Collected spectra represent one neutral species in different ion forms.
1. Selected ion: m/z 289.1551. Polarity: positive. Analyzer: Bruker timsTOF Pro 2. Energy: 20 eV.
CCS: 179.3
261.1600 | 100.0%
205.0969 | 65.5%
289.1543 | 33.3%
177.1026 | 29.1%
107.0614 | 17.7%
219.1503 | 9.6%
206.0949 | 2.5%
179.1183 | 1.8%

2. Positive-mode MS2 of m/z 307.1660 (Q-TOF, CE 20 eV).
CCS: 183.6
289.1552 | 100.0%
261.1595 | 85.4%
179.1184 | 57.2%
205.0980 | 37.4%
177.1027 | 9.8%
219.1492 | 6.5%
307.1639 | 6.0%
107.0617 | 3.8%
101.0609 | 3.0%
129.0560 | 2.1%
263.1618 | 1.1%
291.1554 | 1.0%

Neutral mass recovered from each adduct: 306.1584 from 289.1551 as [M+H-H2O]+; 306.1587 from 307.1660 as [M+H]+.
Neutral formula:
C16H22N2O4
Main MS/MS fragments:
from the [M+H]+ precursor, 289.1552 C16H21N2O3+, 261.1595 C15H21N2O2+, 205.0980 C11H13N2O2+, 179.1184 C10H15N2O+, 177.1027 C10H13N2O+
2D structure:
CC(C)C(=O)Nc1ccc(NC(=O)CC(C)(C)C(=O)O)cc1
